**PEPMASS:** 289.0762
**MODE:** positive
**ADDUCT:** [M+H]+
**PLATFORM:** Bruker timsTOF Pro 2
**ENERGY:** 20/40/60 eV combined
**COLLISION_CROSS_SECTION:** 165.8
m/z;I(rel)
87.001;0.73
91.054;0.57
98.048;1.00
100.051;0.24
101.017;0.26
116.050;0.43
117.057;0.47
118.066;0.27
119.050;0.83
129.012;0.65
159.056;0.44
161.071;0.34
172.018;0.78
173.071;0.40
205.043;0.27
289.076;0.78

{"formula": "C13H12N4O2S", "fragments": "159.056 C9H7N2O+; 129.012 C4H5N2OS+; 98.048 C4H6N2O+; 91.054 C7H7+; 87.001 C2H3N2S+", "smiles": "n1nc(CSc2nnc(-c3ccccc3C)o2)oc1C"}
